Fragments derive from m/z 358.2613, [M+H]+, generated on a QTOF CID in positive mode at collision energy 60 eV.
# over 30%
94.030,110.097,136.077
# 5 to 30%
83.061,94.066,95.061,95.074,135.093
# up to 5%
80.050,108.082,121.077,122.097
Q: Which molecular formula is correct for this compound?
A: C20H31N5O
Q: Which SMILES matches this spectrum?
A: CC(C)n1cccc1C(=O)N(C)CC1CCCN(C)C1c1cncn1C
